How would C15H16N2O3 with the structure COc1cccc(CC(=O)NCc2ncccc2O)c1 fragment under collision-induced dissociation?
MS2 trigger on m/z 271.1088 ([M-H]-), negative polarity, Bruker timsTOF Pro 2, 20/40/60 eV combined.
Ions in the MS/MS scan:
m/z 107.038 32 C6H5NO- / 123.057 100 C6H7N2O- / 271.109 4 C15H15N2O3-
Ion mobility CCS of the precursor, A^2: 162.0
